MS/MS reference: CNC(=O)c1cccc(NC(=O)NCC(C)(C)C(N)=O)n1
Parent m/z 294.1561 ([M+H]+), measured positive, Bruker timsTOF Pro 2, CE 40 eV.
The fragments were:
INTENSE, > 30 %: 119.024 [C6H3N2O+]; 160.051 [C8H6N3O+]
MODERATE, 5–30 %: 91.029 [C5H3N2+]; 93.045 [C5H5N2+]; 100.076 [C5H10NO+]; 134.072 [C7H8N3+]; 147.019 [C7H3N2O2+]; 178.062 [C8H8N3O2+]
Ion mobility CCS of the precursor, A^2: 169.0
